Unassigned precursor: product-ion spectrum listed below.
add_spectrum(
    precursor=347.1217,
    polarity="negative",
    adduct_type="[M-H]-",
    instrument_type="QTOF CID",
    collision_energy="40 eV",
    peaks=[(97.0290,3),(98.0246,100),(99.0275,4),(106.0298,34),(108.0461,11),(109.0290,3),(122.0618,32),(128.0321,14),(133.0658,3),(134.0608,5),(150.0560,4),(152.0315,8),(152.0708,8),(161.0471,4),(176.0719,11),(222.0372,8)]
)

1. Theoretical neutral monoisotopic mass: 348.1285
2. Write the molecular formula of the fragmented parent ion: C18H17F2N2O3-
3. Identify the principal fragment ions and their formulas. 222.0372 C11H6F2NO2-, 176.0719 C10H10NO2-, 152.0708 C8H10NO2-, 152.0315 C8H4F2N-, 134.0608 C8H8NO-, 128.0321 C6H4F2N-, 106.0298 C6H4NO-, 98.0246 C4H4NO2-
4. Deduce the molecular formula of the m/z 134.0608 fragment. C8H8NO-
5. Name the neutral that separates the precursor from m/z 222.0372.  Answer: C7H11NO
6. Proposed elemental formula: C18H18F2N2O3
7. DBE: 10
8. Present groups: amide; lactam; benzene ring; aryl fluoride; alkyne
9. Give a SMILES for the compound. C#CC(NC(=O)C1CC(=O)N(c2ccc(F)c(F)c2)C1)C1CCCO1
10. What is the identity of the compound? 1-(3,4-difluorophenyl)-5-oxo-N-[1-(oxolan-2-yl)prop-2-yn-1-yl]pyrrolidine-3-carboxamide
